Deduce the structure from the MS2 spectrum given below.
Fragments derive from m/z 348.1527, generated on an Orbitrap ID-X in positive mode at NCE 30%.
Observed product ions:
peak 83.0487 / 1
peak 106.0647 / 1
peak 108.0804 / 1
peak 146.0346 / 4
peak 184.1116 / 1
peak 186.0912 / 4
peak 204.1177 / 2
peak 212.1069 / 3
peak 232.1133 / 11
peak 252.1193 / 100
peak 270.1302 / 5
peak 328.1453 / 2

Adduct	[M+H]+
Fragments	252.1193 C14H16F2NO+, 232.1133 C14H15FNO+, 186.0912 C12H12NO+
Formula	C18H19F2N3O2
Rdbe	10
Groups	amide, benzene ring, pyrimidine
Smiles	n1(Cc2cccc(NC(=O)C3CCCC(F)(F)C3)c2)cccnc1=O
